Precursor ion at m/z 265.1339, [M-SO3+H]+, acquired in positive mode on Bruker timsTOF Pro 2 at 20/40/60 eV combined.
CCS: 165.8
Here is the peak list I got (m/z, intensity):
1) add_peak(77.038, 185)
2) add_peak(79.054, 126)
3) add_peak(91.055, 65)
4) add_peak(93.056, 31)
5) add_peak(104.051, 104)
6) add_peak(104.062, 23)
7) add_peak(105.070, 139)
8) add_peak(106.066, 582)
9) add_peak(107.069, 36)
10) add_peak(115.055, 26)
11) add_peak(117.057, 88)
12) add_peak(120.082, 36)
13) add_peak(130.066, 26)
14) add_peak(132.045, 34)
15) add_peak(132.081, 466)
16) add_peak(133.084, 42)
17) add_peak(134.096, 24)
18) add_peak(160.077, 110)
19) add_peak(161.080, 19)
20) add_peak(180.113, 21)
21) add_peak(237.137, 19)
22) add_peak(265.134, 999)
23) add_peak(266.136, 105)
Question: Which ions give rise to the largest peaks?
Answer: 106.066 C7H8N+; 105.070 C8H9+; 104.051 C7H6N+; 91.055 C7H7+; 79.054 C6H7+; 77.038 C6H5+
Question: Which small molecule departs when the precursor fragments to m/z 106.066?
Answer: C10H9NO
Question: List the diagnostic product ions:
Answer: 91.055 = benzyl/tropylium, 77.038 = phenyl
Question: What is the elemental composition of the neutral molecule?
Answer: C17H16N2O4S
Question: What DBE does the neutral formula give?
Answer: 11
Question: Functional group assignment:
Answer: carboxylic acid, aniline nitrogen, nitrile, sulfonamide, benzene ring
Question: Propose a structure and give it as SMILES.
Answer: CN(c1cccc(C#N)c1)S(=O)(=O)c1ccc(CCC(=O)O)cc1
